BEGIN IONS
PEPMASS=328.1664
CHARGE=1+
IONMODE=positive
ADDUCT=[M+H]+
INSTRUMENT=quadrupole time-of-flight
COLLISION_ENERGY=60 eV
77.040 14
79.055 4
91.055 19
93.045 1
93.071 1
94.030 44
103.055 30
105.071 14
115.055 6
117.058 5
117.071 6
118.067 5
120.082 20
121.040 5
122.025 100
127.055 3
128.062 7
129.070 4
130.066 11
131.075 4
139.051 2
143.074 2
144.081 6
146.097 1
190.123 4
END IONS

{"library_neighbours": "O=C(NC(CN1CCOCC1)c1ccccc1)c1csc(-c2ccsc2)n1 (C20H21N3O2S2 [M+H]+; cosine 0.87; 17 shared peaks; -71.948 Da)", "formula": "C18H21N3O3", "precursor_ion": "C18H22N3O3+", "fragments": "122.025 C6H4NO2+; 103.055 C8H7+; 94.030 C5H4NO+", "name": "6-hydroxy-N-[2-(morpholin-4-yl)-1-phenylethyl]pyridine-3-carboxamide", "smiles": "O=C(NC(CN1CCOCC1)c1ccccc1)c1ccc(O)nc1"}
